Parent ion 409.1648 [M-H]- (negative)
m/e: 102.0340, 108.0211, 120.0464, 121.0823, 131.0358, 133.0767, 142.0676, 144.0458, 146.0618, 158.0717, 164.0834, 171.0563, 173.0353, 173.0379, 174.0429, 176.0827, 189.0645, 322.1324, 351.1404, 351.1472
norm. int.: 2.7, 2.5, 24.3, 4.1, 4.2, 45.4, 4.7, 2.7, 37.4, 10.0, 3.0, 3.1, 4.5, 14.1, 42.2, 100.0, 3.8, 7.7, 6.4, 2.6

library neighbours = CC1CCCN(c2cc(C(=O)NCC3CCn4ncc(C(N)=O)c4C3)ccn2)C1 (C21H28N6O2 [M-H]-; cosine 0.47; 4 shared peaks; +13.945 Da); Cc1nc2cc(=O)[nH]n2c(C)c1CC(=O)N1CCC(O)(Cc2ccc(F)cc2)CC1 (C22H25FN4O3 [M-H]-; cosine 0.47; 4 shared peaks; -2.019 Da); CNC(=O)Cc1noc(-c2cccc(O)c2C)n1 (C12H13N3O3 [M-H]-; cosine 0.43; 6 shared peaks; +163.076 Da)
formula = C20H22N6O4
precursor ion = C20H21N6O4-
smiles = CC1(c2cccc(C(=O)NCC3CCn4ncc(C(N)=O)c4C3)c2)NC(=O)NC1=O
instrument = Bruker timsTOF Pro 2
collision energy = 60 eV
ccs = 193.5
